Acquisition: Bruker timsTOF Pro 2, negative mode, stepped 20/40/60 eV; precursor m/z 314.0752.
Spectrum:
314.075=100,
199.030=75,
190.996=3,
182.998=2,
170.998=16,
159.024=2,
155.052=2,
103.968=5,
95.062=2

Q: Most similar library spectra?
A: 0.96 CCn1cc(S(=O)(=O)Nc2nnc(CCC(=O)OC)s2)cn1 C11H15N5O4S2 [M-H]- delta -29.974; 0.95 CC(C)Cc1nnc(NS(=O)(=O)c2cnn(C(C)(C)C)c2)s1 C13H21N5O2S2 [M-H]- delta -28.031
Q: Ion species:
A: [M-H]-
Q: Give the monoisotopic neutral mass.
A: 315.0824
Q: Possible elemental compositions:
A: C11H17N5O2S2 (+0.3 ppm), C16H11F2N3O2 (+1.7 ppm), C22H9N3 (+9.0 ppm); 57 CHNOPSFCl formulas within 10 ppm
Q: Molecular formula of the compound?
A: C11H17N5O2S2
Q: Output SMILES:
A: CCn1cc(S(=O)(=O)Nc2nnc(C(C)(C)C)s2)cn1
Q: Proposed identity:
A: N-(5-tert-butyl-1,3,4-thiadiazol-2-yl)-1-ethyl-1H-pyrazole-4-sulfonamide
